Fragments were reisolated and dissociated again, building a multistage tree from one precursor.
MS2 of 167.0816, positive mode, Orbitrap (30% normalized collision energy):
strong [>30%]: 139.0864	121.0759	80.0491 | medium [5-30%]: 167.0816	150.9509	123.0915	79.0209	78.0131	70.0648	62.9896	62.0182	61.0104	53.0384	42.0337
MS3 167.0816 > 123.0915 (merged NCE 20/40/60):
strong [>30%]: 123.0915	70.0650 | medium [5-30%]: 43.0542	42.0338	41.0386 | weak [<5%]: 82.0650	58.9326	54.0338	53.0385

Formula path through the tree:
C8H11N2O2+ -(CO2)-> C7H11N2+
Determine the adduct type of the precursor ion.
[M+H]+
Which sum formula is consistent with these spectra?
C8H10N2O2
Chemical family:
Organoheterocyclic compounds / Diazines
Please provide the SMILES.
Cc1nc(C(=O)O)c(C)nc1C
